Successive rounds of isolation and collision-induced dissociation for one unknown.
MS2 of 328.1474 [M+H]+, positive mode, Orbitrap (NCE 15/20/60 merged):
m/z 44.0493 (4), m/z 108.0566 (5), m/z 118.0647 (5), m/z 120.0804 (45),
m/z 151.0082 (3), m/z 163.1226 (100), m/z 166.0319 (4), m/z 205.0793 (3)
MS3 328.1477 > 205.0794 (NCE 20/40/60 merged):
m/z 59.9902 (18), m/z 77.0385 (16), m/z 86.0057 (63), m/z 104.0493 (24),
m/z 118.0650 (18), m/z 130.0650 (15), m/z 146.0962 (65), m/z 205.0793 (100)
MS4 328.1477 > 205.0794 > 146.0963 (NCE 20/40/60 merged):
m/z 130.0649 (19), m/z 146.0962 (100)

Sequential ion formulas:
C18H22N3OS+ -(C7H9NO)-> C11H13N2S+ -(CHNS)-> C10H12N+
Which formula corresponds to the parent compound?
C18H21N3OS
Output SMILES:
COc1ccc(NC(=S)N2CCN(c3ccccc3)CC2)cc1
